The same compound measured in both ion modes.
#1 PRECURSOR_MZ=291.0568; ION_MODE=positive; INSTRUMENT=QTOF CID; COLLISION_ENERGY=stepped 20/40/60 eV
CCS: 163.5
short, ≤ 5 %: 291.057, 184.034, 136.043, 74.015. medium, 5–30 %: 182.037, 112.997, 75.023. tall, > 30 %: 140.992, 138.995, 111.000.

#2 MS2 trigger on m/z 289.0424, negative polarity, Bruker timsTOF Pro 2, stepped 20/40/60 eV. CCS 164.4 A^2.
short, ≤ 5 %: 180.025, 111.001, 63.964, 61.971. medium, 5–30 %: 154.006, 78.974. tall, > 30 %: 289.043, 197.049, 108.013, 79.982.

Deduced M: 290.0495 from 291.0568 as [M+H]+; 290.0497 from 289.0424 as [M-H]-.
Which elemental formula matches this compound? C11H15ClN2O3S
Assign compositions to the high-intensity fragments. from the [M+H]+ precursor, 182.037 C9H9ClNO+, 138.995 C7H4ClO+, 111.000 C6H4Cl+, 75.023 C6H3+
Resolved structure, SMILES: CCS(=O)(=O)NCCNC(=O)c1ccc(Cl)cc1
Proper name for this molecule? 4-chloro-N-(2-ethanesulfonamidoethyl)benzamide
